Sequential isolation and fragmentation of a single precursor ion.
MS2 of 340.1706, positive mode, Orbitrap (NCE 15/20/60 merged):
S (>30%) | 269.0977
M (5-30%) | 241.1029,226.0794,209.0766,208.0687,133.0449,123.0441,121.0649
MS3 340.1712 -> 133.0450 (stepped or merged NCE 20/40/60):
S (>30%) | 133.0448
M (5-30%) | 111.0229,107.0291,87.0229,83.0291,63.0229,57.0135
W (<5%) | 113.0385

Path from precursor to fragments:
C21H23FNO2+ -(C12H17NO2)-> C9H6F+
Q: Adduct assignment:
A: [M+H]+
Q: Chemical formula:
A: C21H22FNO2
Q: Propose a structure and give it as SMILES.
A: COc1ccc2c(c1)C(c1ccc(F)cc1)=C(CN1CCCC1)CO2
